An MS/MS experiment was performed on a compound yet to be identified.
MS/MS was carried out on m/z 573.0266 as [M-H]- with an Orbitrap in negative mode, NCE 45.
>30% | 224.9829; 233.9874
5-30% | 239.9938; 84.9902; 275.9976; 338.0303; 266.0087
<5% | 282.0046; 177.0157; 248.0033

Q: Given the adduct [M-H]-, what is the neutral mass? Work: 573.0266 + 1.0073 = 574.0339 Da.
Entry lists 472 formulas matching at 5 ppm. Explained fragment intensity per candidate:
C20H9ClF6N8O4 -0.1 ppm, 100%
C19H9F6N8O5P +0.2 ppm, 100%
C23H13F2N4O10P +0.2 ppm, 100%
C23H13F3N6O5S2 -0.4 ppm, 100%
C24H19Cl2F3N2O5S -0.9 ppm, 100%
Tie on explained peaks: C24H19Cl2F3N2O5S vs C20H9ClF6N8O4. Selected C24H19Cl2F3N2O5S at -0.9 ppm, RDBE 14.
Reading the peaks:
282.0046 C12H6F2NO3S-, loss of C12H12Cl2FNO2
84.9902 CF3O-, loss of C23H18Cl2N2O4S
Give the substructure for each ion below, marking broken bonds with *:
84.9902 *OC(F)(F)F
Name: Anticancer agent 7; Formula: C24H19Cl2F3N2O5S; SMILES: O=S(=O)(NC1COCC(n2c3ccc(Cl)cc3c3cc(Cl)ccc32)C1O)c1ccc(OC(F)(F)F)cc1
